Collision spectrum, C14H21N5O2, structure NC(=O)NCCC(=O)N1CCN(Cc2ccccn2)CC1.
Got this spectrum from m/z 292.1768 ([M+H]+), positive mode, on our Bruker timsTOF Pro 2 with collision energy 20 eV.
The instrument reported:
(292.177 26.2%)
(275.151 100.0%)
(249.172 91.3%)
(232.145 32.7%)
(178.135 33.7%)
